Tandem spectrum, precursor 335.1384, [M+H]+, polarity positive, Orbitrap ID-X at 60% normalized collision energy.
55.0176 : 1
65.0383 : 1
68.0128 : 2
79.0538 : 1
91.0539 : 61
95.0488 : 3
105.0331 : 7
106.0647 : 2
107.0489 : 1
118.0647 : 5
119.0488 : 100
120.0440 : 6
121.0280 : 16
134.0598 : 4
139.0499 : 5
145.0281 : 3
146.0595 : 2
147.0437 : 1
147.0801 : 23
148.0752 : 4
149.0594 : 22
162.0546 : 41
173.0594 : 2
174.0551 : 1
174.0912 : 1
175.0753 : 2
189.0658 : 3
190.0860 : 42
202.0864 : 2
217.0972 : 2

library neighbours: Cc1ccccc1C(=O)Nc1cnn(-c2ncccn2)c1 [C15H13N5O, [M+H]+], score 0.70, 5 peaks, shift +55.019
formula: C20H18N2O3
precursor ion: C20H19N2O3+
fragments: 139.0499 C6H7N2O2+, 119.0488 C8H7O+, 105.0331 C7H5O+, 91.0539 C7H7+
smiles: CCOc1ccc(-c2cc(=O)n(CC(=O)c3ccccc3)cn2)cc1
